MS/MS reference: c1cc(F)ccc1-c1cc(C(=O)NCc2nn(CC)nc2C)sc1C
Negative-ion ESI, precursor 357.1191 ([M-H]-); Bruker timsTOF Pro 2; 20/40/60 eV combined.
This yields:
159.062:9
171.027:3
189.018:4
190.026:21
191.034:100
357.120:11
Ion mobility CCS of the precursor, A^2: 197.0
